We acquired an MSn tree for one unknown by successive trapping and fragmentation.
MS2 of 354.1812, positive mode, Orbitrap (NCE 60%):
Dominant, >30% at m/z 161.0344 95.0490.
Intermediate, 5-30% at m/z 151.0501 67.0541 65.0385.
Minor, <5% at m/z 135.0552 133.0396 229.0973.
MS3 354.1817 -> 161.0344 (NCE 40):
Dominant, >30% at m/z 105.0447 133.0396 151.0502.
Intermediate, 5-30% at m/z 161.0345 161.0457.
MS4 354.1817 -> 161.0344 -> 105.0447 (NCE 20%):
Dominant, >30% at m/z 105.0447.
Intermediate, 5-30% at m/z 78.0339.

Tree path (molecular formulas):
C20H24N3O3+ -(C12H19NO)-> C8H5N2O2+ -(C2O2)-> C6H5N2+
{"adduct": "[M+H]+", "formula": "C20H23N3O3", "smiles": "Cc1ccoc1CN(C)C(=O)c1ccc2c(c1)[nH]c(=O)n2C1CCCC1"}
